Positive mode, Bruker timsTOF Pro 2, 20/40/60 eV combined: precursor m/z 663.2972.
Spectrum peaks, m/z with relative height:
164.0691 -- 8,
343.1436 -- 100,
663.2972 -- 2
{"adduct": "[2M+Na]+", "formula": "C17H21FN2O3", "fragments": "164.0691 C7H11NNaO2+", "smiles": "CC(=O)N1CCCC(O)(C(=O)N2CCc3cc(F)ccc3C2)C1", "name": "1-[3-(6-fluoro-1,2,3,4-tetrahydroisoquinoline-2-carbonyl)-3-hydroxypiperidin-1-yl]ethan-1-one"}
